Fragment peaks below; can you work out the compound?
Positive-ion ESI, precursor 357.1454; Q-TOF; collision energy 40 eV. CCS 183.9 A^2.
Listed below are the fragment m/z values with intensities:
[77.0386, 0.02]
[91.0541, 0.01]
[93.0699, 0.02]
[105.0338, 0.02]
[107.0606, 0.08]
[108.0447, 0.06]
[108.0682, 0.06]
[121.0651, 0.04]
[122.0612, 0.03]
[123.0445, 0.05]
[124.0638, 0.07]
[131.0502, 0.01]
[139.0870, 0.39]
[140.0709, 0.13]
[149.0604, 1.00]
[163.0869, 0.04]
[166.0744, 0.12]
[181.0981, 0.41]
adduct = [M+H]+
formula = C19H20N2O5
smiles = c12ccc(CC(=O)Nc3cc(NC(C)=O)ccc3OC)cc1OCCO2
